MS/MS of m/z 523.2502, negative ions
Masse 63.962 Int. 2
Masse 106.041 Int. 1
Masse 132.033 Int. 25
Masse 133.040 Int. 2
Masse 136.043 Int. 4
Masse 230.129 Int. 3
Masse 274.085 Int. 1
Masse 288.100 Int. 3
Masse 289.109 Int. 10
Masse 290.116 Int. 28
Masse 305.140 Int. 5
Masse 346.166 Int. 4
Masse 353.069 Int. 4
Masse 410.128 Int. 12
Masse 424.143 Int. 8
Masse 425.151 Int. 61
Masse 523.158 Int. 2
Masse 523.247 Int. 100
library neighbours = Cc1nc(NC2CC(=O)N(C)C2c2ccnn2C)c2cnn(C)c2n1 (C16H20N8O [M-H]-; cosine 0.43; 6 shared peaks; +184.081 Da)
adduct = [M-H]-
neutral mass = 524.2570
formula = C27H36N6O3S
rdbe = 13
smiles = Cc1cnc(Nc2ccc(OCCN3CCCC3)cc2)nc1Nc1cccc(S(=O)(=O)NC(C)(C)C)c1
name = Fedratinib
instrument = Orbitrap ID-X, MSn scans merged into one pseudo-MS2
collision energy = NCE 20/40/45/60 merged
